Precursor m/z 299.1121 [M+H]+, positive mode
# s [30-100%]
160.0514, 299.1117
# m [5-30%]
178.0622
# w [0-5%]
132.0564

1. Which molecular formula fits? C13H13F3N4O
2. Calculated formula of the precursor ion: C13H14F3N4O+
3. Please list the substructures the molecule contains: amide, pyridine, imidazole, trifluoromethyl
4. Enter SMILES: CN(C(=O)c1ccnc2c1ncn2C)C1(C(F)(F)F)CC1
5. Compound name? N,3-dimethyl-N-[1-(trifluoromethyl)cyclopropyl]-3H-imidazo[4,5-b]pyridine-7-carboxamide
6. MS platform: Bruker timsTOF Pro 2
7. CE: 20 eV
8. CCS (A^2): 160.0
